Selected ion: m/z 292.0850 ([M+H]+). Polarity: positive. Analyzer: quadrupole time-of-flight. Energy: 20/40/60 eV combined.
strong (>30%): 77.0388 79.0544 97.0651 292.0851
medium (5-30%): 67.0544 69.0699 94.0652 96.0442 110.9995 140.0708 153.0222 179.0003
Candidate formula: C14H14ClN3O2. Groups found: alcohol, aniline nitrogen, benzene ring, piperidine, pyrrolidine, aryl chloride. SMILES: OCC1C2CN(c3nc(-c4cccc(Cl)c4)no3)CC12. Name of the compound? [(1R,5S,6R)-3-[3-(3-chlorophenyl)-1,2,4-oxadiazol-5-yl]-3-azabicyclo[3.1.0]hexan-6-yl]methanol.
